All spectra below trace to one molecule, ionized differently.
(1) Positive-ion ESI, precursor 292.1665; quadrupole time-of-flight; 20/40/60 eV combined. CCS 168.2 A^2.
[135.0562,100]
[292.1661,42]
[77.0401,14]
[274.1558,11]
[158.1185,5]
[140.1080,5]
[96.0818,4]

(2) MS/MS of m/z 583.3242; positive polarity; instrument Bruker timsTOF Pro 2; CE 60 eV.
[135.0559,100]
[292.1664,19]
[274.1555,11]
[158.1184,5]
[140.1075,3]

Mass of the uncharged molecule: 291.1592 from 292.1665 as [M+H]+, 291.1585 from 583.3242 as [2M+H]+.
{"formula": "C15H21N3O3", "fragments": "from the [M+H]+ precursor, 274.1558 C15H20N3O2+, 158.1185 C8H16NO2+, 140.1080 C8H14NO+, 135.0562 C7H7N2O+, 77.0401 C6H5+", "smiles": "O=C(O)CCC1CCCN(C(=O)c2cc(C3CC3)[nH]n2)C1", "name": "3-[1-(5-cyclopropyl-1H-pyrazole-3-carbonyl)piperidin-3-yl]propanoic acid"}
